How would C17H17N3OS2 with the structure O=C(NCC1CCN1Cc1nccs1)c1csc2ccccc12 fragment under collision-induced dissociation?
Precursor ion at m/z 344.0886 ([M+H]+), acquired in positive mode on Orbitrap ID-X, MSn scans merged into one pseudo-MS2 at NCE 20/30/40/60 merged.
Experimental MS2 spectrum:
dominant [30-100%] | 89.039, 98.006 [C4H4NS+], 127.032 [C5H7N2S+], 161.006 [C9H5OS+]
intermediate [5-30%] | 54.034 [C3H4N+], 133.011 [C8H5S+], 167.064 [C8H11N2S+], 230.064 [C13H12NOS+]
